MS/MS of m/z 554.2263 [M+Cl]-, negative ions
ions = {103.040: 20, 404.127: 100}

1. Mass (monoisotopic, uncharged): 519.2570
2. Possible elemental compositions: C25H32F3N7O2 (-0.1 ppm), C23H37N9OS2 (+1.3 ppm), C21H39FN7O3PS (+2.4 ppm), C24H45ClF3NOS2 (-2.7 ppm), C20H43Cl2N5O6 (-4.1 ppm); 110 CHNOPSFCl formulas within 5 ppm
3. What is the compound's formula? C25H32F3N7O2
4. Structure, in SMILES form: CC(=O)N1CCN(CCOc2ccc(C3CCN(C4=Nn5c(nnc5C(F)(F)F)CC4)CC3)cc2)CC1
5. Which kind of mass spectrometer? Orbitrap ID-X
6. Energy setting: 20% (normalized)
